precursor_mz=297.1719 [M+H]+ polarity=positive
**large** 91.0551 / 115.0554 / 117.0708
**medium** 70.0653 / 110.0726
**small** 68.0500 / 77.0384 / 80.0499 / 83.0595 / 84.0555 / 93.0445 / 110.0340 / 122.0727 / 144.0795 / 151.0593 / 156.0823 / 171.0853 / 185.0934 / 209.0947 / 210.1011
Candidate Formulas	C14H21FN4O2 (-0.8 ppm), C17H20N4O (+3.1 ppm), C11H22F2N4O3 (-4.6 ppm), C13H26ClFN2O2 (-7.0 ppm); 20 CHNOPSFCl formulas within 10 ppm
Formula	C17H20N4O
Rdbe	10
Smiles	O=C(Nc1ccn(C2CCNC2)n1)C1(c2ccccc2)CC1
Instrument	Bruker timsTOF Pro 2
Collision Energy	60 eV
Ccs	174.4
